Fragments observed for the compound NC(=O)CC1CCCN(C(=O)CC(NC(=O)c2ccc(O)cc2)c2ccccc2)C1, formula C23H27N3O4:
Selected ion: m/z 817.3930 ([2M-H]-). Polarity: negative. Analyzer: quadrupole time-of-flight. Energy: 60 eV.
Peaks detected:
over 30%: 136.0414 [C7H6NO2-]. 5 to 30%: 224.0690,271.1438 [C16H19N2O2-]. up to 5%: 93.0329 [C6H5O-].
Ion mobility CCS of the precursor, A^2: 283.9
